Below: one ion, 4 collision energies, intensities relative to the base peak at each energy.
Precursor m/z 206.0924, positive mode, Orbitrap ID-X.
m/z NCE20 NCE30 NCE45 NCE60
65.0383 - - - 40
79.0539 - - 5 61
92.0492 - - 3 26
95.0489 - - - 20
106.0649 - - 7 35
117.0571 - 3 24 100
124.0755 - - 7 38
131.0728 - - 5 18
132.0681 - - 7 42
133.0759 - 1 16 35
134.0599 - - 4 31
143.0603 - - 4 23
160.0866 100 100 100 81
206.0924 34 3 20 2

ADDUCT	[M+H]+
FRAGMENTS	160.0866 C9H10N3+, 143.0603 C9H7N2+
FORMULA	C10H11N3O2
SMILES	Cc1cnc2c(c1)c(C)nn2CC(=O)O
